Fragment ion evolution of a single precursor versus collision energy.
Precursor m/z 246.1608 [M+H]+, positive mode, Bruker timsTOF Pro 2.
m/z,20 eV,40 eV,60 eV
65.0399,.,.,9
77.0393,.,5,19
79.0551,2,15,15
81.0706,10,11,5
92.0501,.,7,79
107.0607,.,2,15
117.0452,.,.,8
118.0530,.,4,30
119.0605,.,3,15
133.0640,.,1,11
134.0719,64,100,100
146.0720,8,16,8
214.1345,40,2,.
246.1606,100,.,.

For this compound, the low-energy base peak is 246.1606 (C14H20N3O+) and the high-energy base peak is 134.0719 (C7H8N3+).
Which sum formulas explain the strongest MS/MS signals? 214.1345 C13H16N3+, 146.0720 C8H8N3+, 134.0719 C7H8N3+, 119.0605 C7H7N2+, 118.0530 C7H6N2+, 92.0501 C6H6N+, 81.0706 C6H9+, 79.0551 C6H7+
Molecular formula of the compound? C14H19N3O
Output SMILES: COCCC1(CNc2nc3ccccc3[nH]2)CC1
